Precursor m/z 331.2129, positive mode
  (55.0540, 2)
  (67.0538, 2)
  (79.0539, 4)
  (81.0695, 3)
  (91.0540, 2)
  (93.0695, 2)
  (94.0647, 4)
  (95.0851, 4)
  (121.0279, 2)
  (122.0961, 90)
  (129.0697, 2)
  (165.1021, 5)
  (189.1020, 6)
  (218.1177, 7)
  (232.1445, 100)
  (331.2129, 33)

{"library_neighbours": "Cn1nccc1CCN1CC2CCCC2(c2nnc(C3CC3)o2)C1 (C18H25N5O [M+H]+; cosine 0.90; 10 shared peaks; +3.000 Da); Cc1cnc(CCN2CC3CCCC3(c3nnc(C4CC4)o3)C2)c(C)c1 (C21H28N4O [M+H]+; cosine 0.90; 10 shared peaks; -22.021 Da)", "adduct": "[M+H]+", "neutral_mass": "330.2056", "formula": "C18H26N4O2", "fragments": "232.1445 C13H18N3O+; 189.1020 C11H13N2O+; 165.1021 C9H13N2O+; 122.0961 C8H12N+; 94.0647 C6H8N+", "smiles": "O=C(CN1CC2CCCC2(c2nnc(C3CC3)o2)C1)NCC1CC1", "instrument": "Orbitrap ID-X", "collision_energy": "NCE 20/30/45/60 merged"}
